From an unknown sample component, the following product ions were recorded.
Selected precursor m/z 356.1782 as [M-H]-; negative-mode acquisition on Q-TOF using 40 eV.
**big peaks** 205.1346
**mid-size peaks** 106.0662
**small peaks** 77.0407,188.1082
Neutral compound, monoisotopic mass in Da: 357.1853. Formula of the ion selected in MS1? C20H23FN3O2-. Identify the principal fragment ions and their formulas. 205.1346 C12H17N2O-; 188.1082 C12H14NO-; 106.0662 C7H8N-. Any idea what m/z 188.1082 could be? C12H14NO-. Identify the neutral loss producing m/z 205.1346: C8H6FNO. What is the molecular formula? C20H24FN3O2. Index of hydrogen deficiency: 10. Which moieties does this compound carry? amide; urea; benzene ring; aryl fluoride. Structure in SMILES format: c1cc(CNC(=O)NC(CCC)C(=O)NCc2ccccc2)ccc1F.
